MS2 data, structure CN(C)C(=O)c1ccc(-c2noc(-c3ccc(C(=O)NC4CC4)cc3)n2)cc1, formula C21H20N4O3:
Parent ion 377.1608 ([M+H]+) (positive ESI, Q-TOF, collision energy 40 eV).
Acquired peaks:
377.1628: 0.06 = C21H21N4O3+; 332.1048: 1.00 = C19H14N3O3+; 248.0593: 0.93 = C15H8N2O2+; 220.0640: 0.04 = C14H8N2O+; 191.0817: 0.04; 146.0247: 0.20; 104.0264: 0.04; 72.0452: 0.06 = C3H6NO+
CCS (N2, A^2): 206.7
